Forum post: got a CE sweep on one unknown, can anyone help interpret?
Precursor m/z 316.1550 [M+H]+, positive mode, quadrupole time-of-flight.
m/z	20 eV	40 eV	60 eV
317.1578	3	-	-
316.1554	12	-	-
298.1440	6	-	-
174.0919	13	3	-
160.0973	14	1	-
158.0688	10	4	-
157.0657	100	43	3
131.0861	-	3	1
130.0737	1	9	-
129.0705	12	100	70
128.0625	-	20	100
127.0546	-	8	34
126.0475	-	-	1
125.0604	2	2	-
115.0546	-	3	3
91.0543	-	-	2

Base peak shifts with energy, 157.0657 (C11H9O+) first, then 128.0625 (C10H8+) at the top of the ramp.
1. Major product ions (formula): 174.0919 C11H12NO+; 160.0973 C7H14NO3+; 157.0657 C11H9O+; 129.0705 C10H9+; 128.0625 C10H8+; 127.0546 C10H7+
2. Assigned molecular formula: C18H21NO4
3. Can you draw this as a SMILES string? O=C(O)CC1(NC(=O)C2C3Cc4ccccc4C32)CCOCC1
4. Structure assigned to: 2-(4-{1H,1aH,6H,6aH-cyclopropa[a]indene-1-amido}oxan-4-yl)acetic acid
